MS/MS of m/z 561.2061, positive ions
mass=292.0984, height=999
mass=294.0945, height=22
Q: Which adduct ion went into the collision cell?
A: [2M+Na]+
Q: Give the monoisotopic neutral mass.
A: 269.1086
Q: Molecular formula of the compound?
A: C13H19NO3S
Q: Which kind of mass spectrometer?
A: Bruker timsTOF Pro 2
Q: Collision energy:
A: 20/40/60 eV combined
Q: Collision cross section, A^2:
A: 242.1
